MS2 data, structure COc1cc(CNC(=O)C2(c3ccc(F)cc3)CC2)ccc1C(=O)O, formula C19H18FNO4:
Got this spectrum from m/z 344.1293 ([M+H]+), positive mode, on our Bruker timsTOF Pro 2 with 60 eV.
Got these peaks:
above 30% of base peak:
94.0419 [C6H6O+] 115.0548 [C9H7+] 122.0366 [C7H6O2+] 135.0612 [C9H8F+] 137.0604
5-30%:
77.0398 109.0457 [C7H6F+] 133.0452 [C9H6F+]
Collision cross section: 186.3
